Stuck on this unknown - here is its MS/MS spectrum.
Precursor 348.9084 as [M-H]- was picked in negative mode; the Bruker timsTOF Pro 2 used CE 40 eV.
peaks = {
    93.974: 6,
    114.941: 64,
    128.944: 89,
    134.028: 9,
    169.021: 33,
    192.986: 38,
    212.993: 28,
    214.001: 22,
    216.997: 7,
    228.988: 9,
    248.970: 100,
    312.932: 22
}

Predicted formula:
C11H5Cl2FN2O2S2
Assigned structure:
Clc1sc(Cl)cc1S(=O)(=O)Nc1ccc(F)cc1C#N
Annotated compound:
2,5-dichloro-N-(2-cyano-4-fluorophenyl)thiophene-3-sulfonamide
